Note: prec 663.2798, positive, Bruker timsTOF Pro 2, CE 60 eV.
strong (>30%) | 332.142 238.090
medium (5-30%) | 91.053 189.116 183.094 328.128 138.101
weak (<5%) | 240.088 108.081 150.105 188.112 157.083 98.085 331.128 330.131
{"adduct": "[2M+H]+", "formula": "C17H21N3O2S", "fragments": "332.142 C17H22N3O2S+, 238.090 C12H16NO2S+, 183.094 C9H15N2S+, 108.081 C7H10N+, 91.053 C7H7+", "diagnostic_ions": "91.053 = benzyl/tropylium", "smiles": "O=S(=O)(c1cccc(CNc2ccccn2)c1)N1CCCCC1", "name": "N-{[3-(piperidine-1-sulfonyl)phenyl]methyl}pyridin-2-amine"}
